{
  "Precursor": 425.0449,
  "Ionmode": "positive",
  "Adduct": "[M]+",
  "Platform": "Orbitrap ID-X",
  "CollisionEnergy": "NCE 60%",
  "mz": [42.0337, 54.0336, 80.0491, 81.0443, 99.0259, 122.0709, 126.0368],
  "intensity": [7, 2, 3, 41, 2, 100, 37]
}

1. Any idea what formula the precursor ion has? C12H19N4O7P2S+
2. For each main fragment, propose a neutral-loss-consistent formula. 126.0368 C6H8NS+, 122.0709 C6H8N3+
3. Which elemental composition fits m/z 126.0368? C6H8NS+
4. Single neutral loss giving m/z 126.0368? C6H11N3O7P2
5. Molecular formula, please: C12H19N4O7P2S+
6. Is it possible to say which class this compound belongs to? Organoheterocyclic compounds > Diazines > Pyrimidines and pyrimidine derivatives
7. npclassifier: Alkaloids / Nicotinic acid alkaloids
8. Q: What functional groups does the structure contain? aniline nitrogen, phosphate, thiazole, pyrimidine
9. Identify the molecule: thiamine diphosphate
10. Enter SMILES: Cc1ncc(C[n+]2csc(CCOP(=O)(O)OP(=O)(O)O)c2C)c(N)n1
